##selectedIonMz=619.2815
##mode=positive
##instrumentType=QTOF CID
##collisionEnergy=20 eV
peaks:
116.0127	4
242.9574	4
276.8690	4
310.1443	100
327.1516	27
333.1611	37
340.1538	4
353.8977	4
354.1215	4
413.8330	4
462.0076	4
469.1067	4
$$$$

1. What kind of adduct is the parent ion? [2M+H]+
2. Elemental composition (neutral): C19H19NO3
3. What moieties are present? carboxylic acid, amide, benzene ring
4. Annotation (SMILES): CCc1ccccc1C(=O)N1CCc2cccc(C(=O)O)c2C1
5. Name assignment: 2-(2-ethylbenzoyl)-1,2,3,4-tetrahydroisoquinoline-8-carboxylic acid
